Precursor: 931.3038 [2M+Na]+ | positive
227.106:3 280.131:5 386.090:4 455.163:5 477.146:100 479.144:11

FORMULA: C24H26N2O5S
FRAGMENTS: 280.131 C16H19NNaO2+
SMILES: COc1cc(CN(C)C(=O)c2ccccc2NS(C)(=O)=O)ccc1OCc1ccccc1
INSTRUMENT: Bruker timsTOF Pro 2
COLLISION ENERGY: 20/40/60 eV combined
CCS: 282.9
